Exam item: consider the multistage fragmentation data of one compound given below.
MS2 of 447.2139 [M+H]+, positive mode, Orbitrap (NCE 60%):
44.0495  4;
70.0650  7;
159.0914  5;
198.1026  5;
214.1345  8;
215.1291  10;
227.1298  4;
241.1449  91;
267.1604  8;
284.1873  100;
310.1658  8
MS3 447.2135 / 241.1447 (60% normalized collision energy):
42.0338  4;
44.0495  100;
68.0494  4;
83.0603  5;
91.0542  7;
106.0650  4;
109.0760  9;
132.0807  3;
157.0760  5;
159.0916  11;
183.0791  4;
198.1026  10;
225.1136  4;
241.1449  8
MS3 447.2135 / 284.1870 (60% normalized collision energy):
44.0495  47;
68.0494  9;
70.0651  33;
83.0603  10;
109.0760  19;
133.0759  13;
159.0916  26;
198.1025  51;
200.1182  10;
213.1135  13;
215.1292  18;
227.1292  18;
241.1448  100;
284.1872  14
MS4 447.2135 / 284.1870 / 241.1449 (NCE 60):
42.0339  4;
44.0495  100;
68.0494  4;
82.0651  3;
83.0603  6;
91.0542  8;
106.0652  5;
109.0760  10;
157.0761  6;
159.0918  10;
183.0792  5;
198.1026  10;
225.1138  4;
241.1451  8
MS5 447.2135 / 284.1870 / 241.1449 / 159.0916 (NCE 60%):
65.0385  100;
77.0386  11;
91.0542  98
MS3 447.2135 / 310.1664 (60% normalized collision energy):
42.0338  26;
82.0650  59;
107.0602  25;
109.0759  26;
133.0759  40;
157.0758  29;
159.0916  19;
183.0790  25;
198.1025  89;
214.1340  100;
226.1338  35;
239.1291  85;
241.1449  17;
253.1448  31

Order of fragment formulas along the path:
C24H27N6O3+, minus C10H10N2O3 gives C14H17N4+
C24H27N6O3+, minus C8H5NO3 gives C16H22N5+, minus C2H5N gives C14H17N4+, minus C4H6N2 gives C10H11N2+
C24H27N6O3+, minus C7H7NO2 gives C17H20N5O+
- Determine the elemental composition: C24H26N6O3
- Structure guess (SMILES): Cc1ccc(Nc2nc(C)cc(N3CCN(C(=O)Nc4ccc5c(c4)OCO5)CC3)n2)cc1
- Can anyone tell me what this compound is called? N-(2H-1,3-BENZODIOXOL-5-YL)-4-{6-METHYL-2-[(4-METHYLPHENYL)AMINO]PYRIMIDIN-4-YL}PIPERAZINE-1-CARBOXAMIDE
